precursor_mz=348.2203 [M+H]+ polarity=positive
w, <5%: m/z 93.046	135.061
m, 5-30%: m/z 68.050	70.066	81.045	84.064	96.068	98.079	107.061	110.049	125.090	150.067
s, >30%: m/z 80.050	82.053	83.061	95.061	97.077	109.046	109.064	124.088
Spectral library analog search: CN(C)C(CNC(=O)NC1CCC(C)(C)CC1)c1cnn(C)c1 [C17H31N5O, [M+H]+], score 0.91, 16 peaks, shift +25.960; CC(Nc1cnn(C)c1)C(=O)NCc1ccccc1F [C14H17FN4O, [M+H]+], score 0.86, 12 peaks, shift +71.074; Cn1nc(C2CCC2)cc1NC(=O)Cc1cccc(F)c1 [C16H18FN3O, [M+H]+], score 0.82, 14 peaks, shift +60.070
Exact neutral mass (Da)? 347.2121
Formulas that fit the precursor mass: C17H33NO4S (0.0 ppm), C18H26FN5O (+2.5 ppm), C12H28F3N5O3 (-4.0 ppm), C20H29NO4 (+9.7 ppm); 18 CHNOPSFCl formulas within 10 ppm
Formula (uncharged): C18H26FN5O
Which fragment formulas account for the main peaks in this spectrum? 150.067 C7H8N3O+; 109.046 C7H6F+; 97.077 C5H9N2+; 95.061 C5H7N2+; 83.061 C4H7N2+; 82.053 C4H6N2+; 81.045 C4H5N2+; 68.050 C4H6N+
Telltale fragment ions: 109.046 = fluorobenzyl
What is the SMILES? CN(C)C(CNC(=O)NCCCc1cccc(F)c1)c1cnn(C)c1
MS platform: Bruker timsTOF Pro 2
Energy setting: 60 eV
CCS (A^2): 182.3
